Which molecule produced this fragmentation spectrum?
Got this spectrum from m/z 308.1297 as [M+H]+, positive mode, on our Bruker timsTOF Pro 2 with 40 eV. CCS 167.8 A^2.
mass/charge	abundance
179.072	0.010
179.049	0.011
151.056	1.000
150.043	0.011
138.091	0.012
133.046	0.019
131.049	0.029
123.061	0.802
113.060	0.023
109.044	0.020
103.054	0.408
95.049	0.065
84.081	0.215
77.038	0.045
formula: C16H18FNO4
smiles: C(CC1CC1)(NC(=O)C1COc2cc(F)ccc2C1)C(=O)O
